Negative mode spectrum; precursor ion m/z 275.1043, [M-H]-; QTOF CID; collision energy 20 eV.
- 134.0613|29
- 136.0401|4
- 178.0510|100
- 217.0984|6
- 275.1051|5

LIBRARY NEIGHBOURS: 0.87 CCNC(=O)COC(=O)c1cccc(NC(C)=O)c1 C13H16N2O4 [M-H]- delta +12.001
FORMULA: C14H16N2O4
NAME: [(prop-2-en-1-yl)carbamoyl]methyl 3-acetamidobenzoate
SMILES: C=CCNC(=O)COC(=O)c1cccc(NC(C)=O)c1
